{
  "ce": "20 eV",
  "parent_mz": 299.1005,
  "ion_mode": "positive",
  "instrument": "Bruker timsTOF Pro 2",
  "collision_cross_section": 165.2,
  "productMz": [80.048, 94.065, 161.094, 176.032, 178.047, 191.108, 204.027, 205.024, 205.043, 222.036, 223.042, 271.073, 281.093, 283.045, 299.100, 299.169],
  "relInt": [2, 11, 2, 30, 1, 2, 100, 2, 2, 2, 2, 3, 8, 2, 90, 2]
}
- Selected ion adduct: [M+H-H2O]+
- Annotated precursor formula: C14H14F3N2O2+
- m/z 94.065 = C6H8N+
- So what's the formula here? C14H15F3N2O3
- Unsaturation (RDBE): 7
- Report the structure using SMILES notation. O=C(c1ccc(OCC(F)(F)F)cn1)N1CC(O)C2(CC2)C1
